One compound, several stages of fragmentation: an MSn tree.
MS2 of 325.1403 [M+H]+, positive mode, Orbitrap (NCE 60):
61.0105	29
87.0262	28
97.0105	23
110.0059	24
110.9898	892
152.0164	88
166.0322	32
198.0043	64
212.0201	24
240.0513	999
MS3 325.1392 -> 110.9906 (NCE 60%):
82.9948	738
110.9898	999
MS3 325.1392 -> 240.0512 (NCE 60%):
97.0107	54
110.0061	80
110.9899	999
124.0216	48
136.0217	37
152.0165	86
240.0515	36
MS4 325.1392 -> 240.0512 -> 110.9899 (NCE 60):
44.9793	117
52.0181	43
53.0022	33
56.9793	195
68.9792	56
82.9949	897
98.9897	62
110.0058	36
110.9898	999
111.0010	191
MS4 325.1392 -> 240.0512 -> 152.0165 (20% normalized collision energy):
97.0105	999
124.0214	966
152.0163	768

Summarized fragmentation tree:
C16H25N2OS2+ -(C11H22N2S)-> C5H3OS+
C16H25N2OS2+ -(C5H11N)-> C11H14NOS2+ -(C6H11NS)-> C5H3OS+
C16H25N2OS2+ -(C5H11N)-> C11H14NOS2+ -(C4H8S)-> C7H6NOS+
Formula: C16H24N2OS2
Smiles: O=C(c1cccs1)N1CCCSCC1CN1CCCCC1
